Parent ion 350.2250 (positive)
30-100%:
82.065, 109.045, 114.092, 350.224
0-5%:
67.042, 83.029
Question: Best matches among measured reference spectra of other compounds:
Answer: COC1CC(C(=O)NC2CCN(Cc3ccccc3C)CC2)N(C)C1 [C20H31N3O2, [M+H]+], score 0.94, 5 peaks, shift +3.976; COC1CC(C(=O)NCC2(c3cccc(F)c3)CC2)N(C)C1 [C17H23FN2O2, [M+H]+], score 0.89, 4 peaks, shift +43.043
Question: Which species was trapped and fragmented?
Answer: [M+H]+
Question: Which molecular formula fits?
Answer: C19H28FN3O2
Question: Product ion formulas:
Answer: 114.092 C6H12NO+, 109.045 C7H6F+, 82.065 C5H8N+
Question: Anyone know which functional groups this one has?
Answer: amide; methoxy; tertiary amine; benzene ring; piperidine; pyrrolidine; aryl fluoride
Question: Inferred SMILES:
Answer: COC1CC(C(=O)NC2CCN(Cc3ccc(F)cc3)CC2)N(C)C1
Question: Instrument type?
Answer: Bruker timsTOF Pro 2
Question: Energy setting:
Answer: 20/40/60 eV combined
Question: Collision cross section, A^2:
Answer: 180.9
